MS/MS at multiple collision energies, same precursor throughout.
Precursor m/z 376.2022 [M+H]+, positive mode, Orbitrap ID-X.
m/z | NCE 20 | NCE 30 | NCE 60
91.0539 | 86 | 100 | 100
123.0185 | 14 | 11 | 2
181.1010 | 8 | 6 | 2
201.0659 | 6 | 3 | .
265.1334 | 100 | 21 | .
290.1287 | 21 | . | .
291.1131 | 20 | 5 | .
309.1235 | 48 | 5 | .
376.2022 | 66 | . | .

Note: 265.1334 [C17H17N2O+] is the top peak at low CE, replaced by 91.0539 [C7H7+] once the energy is high.
Assigned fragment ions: 291.1131 C18H15N2O2+; 290.1287 C18H16N3O+; 265.1334 C17H17N2O+; 91.0539 C7H7+
Proposed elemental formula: C23H25N3O2
Connectivity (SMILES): O=C(NC1CCCC1)c1cn(Cc2ccccc2)nc1OCc1ccccc1
